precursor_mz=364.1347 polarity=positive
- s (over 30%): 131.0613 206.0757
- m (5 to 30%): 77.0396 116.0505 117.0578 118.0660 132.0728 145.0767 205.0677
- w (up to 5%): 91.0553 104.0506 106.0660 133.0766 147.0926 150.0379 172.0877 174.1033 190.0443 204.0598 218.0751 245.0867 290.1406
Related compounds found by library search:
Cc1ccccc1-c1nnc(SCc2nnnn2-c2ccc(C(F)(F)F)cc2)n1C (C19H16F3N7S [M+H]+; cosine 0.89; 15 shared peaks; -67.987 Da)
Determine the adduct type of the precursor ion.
[M+H]+
If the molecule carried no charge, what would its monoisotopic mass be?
363.1266
So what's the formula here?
C18H17N7S
Notable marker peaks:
77.0396 = phenyl
How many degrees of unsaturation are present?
14
What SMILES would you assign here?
Cc1ccccc1-c1nnc(SCc2nnnn2-c2ccccc2)n1C
Instrument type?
Bruker timsTOF Pro 2
Collision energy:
40 eV
CCS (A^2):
184.8
